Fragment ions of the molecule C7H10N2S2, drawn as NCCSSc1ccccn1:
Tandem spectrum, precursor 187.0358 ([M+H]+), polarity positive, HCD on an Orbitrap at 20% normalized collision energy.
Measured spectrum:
141.9782 : 999 = C5H4NS2+
76.0216 : 130 = C2H6NS+
143.9939 : 103 = C5H6NS2+
112.0217 : 96 = C5H6NS+
170.0097 : 91 = C7H8NS2+
187.0364 : 82 = C7H11N2S2+
